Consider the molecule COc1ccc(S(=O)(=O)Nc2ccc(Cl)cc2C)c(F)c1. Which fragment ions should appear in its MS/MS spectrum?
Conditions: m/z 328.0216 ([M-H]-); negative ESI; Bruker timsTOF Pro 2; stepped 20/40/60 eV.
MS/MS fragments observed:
(105.034, 6) C7H5O-, (110.017, 14), (125.041, 15) C7H6FO-, (126.013, 3), (189.002, 6) C7H6FO3S-, (192.045, 7), (212.051, 10), (213.059, 24), (228.022, 2), (229.030, 4), (249.036, 2), (308.015, 3) C14H11ClNO3S-, (328.022, 100) C14H12ClFNO3S-
CCS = 171.2
